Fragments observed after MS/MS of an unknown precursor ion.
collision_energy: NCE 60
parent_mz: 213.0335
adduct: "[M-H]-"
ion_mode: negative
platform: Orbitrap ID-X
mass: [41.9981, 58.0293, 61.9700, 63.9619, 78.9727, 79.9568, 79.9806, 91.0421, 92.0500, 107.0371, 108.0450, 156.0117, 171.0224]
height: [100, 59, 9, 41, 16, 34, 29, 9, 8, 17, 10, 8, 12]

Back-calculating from [M-H]-, 213.0335 + 1.0073 yields a neutral mass of 214.0408 Da.
Formula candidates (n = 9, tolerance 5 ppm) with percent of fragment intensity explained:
C7H12ClFO4 -0.2 ppm, 3%
C11H6F4 +1.0 ppm, 0%
C8H10N2O3S -2.0 ppm, 100%
C5H8F2N2O5 +3.0 ppm, 45%
C6H4F2N6O -3.2 ppm, 34%
Evidence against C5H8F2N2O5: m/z 63.9619 is matched only by O2S- from C8H10N2O3S.
Since C8H10N2O3S explains more fragment intensity than any rival, it was chosen (-2.0 ppm, RDBE 5).
My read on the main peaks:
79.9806 H2NO2S-, loss of C8H7NO
79.9568 O3S-, loss of C8H9N2
63.9619 O2S-, loss of C8H9N2O
58.0293 C2H4NO-, loss of C6H5NO2S
41.9981 CNO-, loss of C7H9NO2S; cyanate
Bond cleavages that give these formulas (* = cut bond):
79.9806 *NS(*)(=O)=O
58.0293 *NC(C)=O
Structural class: Benzenoids > Benzene and substituted derivatives > Benzenesulfonamides
Identified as sulfacetamide (C8H10N2O3S); SMILES: CC(=O)NS(=O)(=O)c1ccc(N)cc1
